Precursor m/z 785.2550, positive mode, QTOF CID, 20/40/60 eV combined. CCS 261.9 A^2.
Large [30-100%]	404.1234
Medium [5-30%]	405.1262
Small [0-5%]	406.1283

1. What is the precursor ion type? [2M+Na]+
2. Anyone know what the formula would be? C20H19N3O5
3. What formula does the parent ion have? C40H38N6NaO10+
